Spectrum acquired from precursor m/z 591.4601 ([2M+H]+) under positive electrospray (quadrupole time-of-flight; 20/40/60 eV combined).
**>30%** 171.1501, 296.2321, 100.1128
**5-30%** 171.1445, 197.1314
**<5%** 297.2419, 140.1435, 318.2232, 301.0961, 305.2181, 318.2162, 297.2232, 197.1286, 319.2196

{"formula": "C16H29N3O2", "fragments": "296.2321 C16H30N3O2+, 171.1501 C9H19N2O+, 100.1128 C6H14N+", "smiles": "CC(NC(=O)NC1CCCCC1)C(=O)N1CCCCC1C"}
